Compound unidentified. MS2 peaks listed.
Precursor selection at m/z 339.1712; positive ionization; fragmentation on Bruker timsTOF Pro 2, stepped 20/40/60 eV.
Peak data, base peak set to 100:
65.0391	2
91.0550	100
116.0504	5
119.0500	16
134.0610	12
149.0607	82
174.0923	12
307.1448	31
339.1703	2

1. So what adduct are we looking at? [M+H]+
2. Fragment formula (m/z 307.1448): C19H19N2O2+
3. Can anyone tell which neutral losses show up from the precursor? CH4O (methanol) to 307.1448
4. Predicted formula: C20H22N2O3
5. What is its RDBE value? 11
6. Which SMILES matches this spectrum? COCc1ccccc1C(=O)NC1CC(=O)N(Cc2ccccc2)C1
